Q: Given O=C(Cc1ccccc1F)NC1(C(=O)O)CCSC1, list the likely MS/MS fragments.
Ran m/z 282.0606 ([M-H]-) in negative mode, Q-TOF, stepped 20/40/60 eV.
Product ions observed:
{"mz_values": [102.0377,109.0456,130.0659,131.0378,135.0251,146.0279,172.0767,192.0829,238.0712,282.0598], "intensity_values": [22,95,63,2,4,100,97,99,10,12]}
Ion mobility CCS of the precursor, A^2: 229.9
